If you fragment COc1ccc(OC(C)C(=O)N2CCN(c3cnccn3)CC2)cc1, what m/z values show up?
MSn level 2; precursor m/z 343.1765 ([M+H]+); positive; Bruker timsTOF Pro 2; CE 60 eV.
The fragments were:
MAJOR [> 30 %] at m/z 81.045 [C4H5N2+] / 108.056 [C5H6N3+] / 120.056 [C6H6N3+] / 163.099 [C8H11N4+].
MODERATE [5–30 %] at m/z 68.050 [C4H6N+] / 77.039 [C6H5+] / 80.037 [C4H4N2+] / 91.055 [C7H7+] / 92.026 [C4H2N3+] / 95.061 [C5H7N2+] / 96.056 [C4H6N3+] / 107.061 [C6H7N2+] / 122.072 [C6H8N3+] / 134.072 [C7H8N3+] / 148.087 [C8H10N3+].
